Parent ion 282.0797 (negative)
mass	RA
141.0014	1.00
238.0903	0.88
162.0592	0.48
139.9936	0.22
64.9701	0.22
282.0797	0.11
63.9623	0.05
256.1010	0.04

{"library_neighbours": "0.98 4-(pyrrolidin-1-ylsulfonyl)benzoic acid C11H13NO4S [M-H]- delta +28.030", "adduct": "[M-H]-", "candidate_formulas": "C8H18ClN5O2S (0.0 ppm), C14H18FNS2 (+1.8 ppm), C11H19F2NOS2 (-2.2 ppm), C13H17NO4S (-3.0 ppm), C17H9N5 (+4.2 ppm); 13 CHNOPSFCl formulas within 5 ppm", "formula": "C13H17NO4S", "fragments": "238.0903 C12H16NO2S-; 162.0592 C6H12NO2S-; 141.0014 C6H5O2S-", "neutral_losses": "CO2 (carbon dioxide) to 238.0903", "smiles": "CC1CCCN(S(=O)(=O)c2ccc(C(=O)O)cc2)C1", "instrument": "Orbitrap ID-X", "collision_energy": "NCE 30%"}
